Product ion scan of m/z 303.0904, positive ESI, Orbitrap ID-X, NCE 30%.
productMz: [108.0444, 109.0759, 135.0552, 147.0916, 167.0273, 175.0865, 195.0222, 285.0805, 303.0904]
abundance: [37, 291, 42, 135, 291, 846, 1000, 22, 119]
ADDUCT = [M+H]+
NEUTRAL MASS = 302.0837
PRECURSOR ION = C14H15N4O2S+
FRAGMENTS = 195.0222 C8H7N2O2S+; 175.0865 C10H11N2O+; 167.0273 C7H7N2OS+
FORMULA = C14H14N4O2S
RDBE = 10
GROUPS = amide, thioether, pyridine, pyrimidine
SMILES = Cc1ccnc(NC(=O)CC2CSc3nccc(=O)n32)c1
